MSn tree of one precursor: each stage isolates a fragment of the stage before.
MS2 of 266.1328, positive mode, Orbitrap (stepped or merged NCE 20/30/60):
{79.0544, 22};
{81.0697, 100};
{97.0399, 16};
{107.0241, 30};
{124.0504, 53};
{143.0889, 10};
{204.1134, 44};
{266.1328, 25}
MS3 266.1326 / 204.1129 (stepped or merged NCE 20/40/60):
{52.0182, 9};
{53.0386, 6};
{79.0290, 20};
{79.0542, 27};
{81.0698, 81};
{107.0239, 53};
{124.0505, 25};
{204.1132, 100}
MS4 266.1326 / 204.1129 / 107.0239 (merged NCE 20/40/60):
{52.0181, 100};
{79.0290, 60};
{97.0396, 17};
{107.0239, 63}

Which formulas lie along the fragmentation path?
C13H20N3OS+, minus C2H6S gives C11H14N3O+, minus C6H11N gives C5H3N2O+
Ion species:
[M+H]+
Which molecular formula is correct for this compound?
C13H19N3OS
Assigned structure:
C(C)SC1CCCC(NC(=O)c2cncnc2)C1
